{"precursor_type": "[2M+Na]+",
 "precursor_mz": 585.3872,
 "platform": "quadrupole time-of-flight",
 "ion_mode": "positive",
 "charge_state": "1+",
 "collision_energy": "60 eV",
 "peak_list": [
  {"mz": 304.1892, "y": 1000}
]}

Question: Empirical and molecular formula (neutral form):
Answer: C16H27NO3
Question: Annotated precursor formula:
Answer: C32H54N2NaO6+
Question: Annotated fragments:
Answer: 304.1892 C16H27NNaO3+
Question: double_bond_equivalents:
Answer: 4
